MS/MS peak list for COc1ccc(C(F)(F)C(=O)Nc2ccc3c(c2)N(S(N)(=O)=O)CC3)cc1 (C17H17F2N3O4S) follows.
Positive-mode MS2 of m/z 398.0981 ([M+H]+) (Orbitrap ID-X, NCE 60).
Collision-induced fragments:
121.075 | 40
131.060 | 31
149.070 | 37
158.070 | 34
199.079 | 37
206.084 | 30
234.078 | 30
235.086 | 41
247.086 | 51
249.102 | 100
263.081 | 65
277.097 | 80
